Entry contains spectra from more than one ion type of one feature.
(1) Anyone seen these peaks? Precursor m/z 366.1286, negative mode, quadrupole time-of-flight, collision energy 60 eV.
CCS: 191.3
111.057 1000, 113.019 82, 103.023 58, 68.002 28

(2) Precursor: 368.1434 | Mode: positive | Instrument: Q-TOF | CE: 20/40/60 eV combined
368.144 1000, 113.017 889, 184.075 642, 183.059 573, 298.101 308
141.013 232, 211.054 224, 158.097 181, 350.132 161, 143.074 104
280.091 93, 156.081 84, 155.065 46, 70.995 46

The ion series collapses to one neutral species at 367.1359 from 366.1286 as [M-H]-; 367.1361 from 368.1434 as [M+H]+.
Top-ranked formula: C20H21N3O2S. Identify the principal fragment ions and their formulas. from the [M+H]+ precursor, 298.101 C16H16N3OS+; 184.075 C12H10NO+; 183.059 C8H11N2OS+; 141.013 C5H5N2OS+; 113.017 C4H5N2S+. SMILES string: Cc1ccc2ccccc2c1NC(=O)Cc1csc(NC(=O)C(C)C)n1. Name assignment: 2-methyl-N-(4-{[(2-methylnaphthalen-1-yl)carbamoyl]methyl}-1,3-thiazol-2-yl)propanamide.
